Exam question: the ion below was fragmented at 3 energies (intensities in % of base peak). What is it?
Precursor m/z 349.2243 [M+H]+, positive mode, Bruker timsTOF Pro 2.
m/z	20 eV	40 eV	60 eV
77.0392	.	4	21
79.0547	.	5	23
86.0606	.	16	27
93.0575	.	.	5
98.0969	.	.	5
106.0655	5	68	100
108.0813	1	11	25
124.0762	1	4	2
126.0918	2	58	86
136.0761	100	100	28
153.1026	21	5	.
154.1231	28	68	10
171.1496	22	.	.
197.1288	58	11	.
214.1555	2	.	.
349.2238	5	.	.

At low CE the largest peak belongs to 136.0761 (C8H10NO+); by high CE, 106.0655 (C7H8N+) is largest.
- Main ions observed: 197.1288 C10H17N2O2+, 171.1496 C9H19N2O+, 154.1231 C9H16NO+, 153.1026 C8H13N2O+, 136.0761 C8H10NO+, 126.0918 C7H12NO+, 108.0813 C7H10N+, 106.0655 C7H8N+
- What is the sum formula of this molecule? C18H28N4O3
- Predicted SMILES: CCC(CCNC(=O)NCc1ccc(C)nc1OC)N1CCCC1=O
